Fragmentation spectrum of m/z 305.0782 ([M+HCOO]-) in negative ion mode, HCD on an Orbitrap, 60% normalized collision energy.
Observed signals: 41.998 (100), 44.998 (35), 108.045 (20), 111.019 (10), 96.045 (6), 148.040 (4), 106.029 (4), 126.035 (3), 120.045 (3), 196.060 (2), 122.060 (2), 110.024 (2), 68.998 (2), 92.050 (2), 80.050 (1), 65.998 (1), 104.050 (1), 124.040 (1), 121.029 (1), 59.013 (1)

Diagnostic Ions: 41.998 = cyanate
Formula: C10H13FN2O5
Rdbe: 5
Class: Nucleosides, nucleotides, and analogues > Pyrimidine nucleosides > Pyrimidine 2-deoxyribonucleosides
Smiles: CC1(F)C(O)C(CO)OC1n1ccc(=O)[nH]c1=O
